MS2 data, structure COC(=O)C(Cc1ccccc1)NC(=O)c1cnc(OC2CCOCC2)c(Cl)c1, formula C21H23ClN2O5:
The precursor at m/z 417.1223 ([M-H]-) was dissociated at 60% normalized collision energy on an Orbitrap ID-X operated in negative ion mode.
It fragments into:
[79.9896,130] [107.0005,297] [126.9821,463] [C5H2ClNO-] [127.9900,278] [C5H3ClNO-] [152.9851,954] [C6H2ClN2O-] [154.9769,999] [C6H2ClNO2-] [180.9799,315] [C7H2ClN2O2-] [241.0010,256] [C9H6ClN2O4-]
